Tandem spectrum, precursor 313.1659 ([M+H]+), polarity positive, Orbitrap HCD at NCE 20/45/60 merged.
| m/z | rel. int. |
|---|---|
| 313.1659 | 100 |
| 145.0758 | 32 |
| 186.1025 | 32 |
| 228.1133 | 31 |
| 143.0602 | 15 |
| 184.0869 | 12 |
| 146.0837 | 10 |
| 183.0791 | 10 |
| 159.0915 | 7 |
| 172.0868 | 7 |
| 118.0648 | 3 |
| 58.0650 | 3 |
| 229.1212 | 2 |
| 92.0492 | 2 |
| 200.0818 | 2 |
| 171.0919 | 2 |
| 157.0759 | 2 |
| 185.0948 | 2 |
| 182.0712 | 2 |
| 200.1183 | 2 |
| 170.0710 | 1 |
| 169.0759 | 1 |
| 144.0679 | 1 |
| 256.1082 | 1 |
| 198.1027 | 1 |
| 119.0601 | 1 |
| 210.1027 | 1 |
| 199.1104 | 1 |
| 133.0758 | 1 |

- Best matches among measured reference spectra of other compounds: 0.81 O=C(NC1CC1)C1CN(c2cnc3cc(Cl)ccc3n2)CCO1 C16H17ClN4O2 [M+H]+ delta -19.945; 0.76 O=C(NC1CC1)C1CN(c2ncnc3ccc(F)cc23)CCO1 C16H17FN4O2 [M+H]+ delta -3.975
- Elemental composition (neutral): C17H20N4O2
- What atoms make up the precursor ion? C17H21N4O2+
- Fragment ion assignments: 228.1133 C13H14N3O+, 186.1025 C11H12N3+, 145.0758 C9H9N2+
- The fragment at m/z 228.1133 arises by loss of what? C4H7NO
- SMILES: c1(C)nc2ccccc2nc1N1CCOC(C(=O)NC2CC2)C1
